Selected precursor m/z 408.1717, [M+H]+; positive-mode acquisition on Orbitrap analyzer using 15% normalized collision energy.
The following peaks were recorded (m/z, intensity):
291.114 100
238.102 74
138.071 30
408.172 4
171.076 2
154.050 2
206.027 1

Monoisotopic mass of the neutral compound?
407.1645
Ion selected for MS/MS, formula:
C23H23FN3O3+
Chemical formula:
C23H22FN3O3
Canonical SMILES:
C(CC(=O)NCC(c1ccc(F)cc1)c1c[nH]c2ccccc12)c1cc(OC)no1
